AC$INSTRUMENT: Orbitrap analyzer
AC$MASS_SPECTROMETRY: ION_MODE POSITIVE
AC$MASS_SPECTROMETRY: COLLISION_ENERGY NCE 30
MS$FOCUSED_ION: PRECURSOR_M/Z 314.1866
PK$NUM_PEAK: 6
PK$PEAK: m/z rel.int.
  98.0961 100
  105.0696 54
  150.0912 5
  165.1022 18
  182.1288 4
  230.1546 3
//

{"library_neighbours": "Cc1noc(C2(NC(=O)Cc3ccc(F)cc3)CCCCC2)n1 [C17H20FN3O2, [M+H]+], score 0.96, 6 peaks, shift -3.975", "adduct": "[M+H]+", "formula": "C18H23N3O2", "fragments": "230.1546 C15H20NO+, 182.1288 C9H16N3O+, 165.1022 C9H13N2O+, 150.0912 C9H12NO+, 105.0696 C8H9+, 98.0961 C6H12N+", "groups": "amide, benzene ring", "smiles": "Cc1noc(C2(NC(=O)Cc3ccccc3C)CCCCC2)n1"}
